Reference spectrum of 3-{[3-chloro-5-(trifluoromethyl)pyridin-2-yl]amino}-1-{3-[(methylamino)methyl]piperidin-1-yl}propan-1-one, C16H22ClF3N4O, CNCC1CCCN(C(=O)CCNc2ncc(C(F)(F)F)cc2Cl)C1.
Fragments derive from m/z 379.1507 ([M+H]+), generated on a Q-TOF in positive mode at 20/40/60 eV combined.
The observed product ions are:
98.0975 : 206 "C6H12N+"
129.1394 : 325 "C7H17N2+"
152.1079 : 143 "C9H14NO+"
179.9830 : 37 "C6H2ClF3N+"
183.1499 : 182 "C10H19N2O+"
197.0097 : 25 "C6H5ClF3N2+"
200.0398 : 24
209.0094 : 999 "C7H5ClF3N2+"
251.0201 : 342 "C9H7ClF3N2O+"
319.1328 : 38 "C16H20ClN4O+"
339.1396 : 168 "C16H21ClFN4O+"
359.1449 : 23 "C16H22ClF2N4O+"
379.1517 : 540 "C16H23ClF3N4O+"
